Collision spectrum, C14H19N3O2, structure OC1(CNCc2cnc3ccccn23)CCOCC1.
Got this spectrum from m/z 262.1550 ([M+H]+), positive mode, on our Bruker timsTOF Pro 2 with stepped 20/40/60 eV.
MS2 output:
tall:
119.0608 [C7H7N2+] / 262.1555 [C14H20N3O2+]
medium:
78.0340 [C5H4N+] / 131.0608 [C8H7N2+]
short:
82.0653 [C5H8N+] / 96.0813 [C6H10N+] / 126.0924 [C7H12NO+]
CCS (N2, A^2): 162.1
